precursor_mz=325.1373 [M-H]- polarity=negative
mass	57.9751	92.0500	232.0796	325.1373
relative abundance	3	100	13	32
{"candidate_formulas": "C13H25Cl2FN4 (+1.7 ppm), C19H22N2OS (-2.2 ppm), C12H19FN8S (+2.6 ppm), C15H25ClF2O3 (-4.5 ppm), C13H27ClN2O3S (+4.6 ppm); 21 CHNOPSFCl formulas within 5 ppm", "formula": "C19H22N2OS", "rdbe": "10", "groups": "aniline nitrogen; benzene ring", "smiles": "S=C(NCC1(c2ccccc2)CCOCC1)Nc1ccccc1", "instrument": "Orbitrap ID-X", "collision_energy": "merged NCE 20/30/60"}
